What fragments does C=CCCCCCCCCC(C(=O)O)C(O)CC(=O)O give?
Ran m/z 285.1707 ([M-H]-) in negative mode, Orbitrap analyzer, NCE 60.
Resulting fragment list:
≤ 5 %: 55.0186, 179.1437, 197.1541 | 5–30 %: 59.0135, 87.0084, 181.1594 | > 30 %: 41.0029, 43.0186
